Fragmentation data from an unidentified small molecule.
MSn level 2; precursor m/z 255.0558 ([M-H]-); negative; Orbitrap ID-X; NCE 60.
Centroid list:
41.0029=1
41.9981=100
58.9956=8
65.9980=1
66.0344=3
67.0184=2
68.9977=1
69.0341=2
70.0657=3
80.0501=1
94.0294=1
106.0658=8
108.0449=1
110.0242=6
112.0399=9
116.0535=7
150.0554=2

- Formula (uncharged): C9H12N4O3S
- Output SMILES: O=C(c1n[nH]c(=O)[nH]c1=O)N1CCCSCC1
